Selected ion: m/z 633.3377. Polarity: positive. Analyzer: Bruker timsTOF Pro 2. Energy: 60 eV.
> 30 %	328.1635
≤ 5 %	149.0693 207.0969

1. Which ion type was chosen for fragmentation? [2M+Na]+
2. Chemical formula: C16H23N3O3
3. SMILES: NC(=O)C1CCCCN1CC(=O)NCCOc1ccccc1
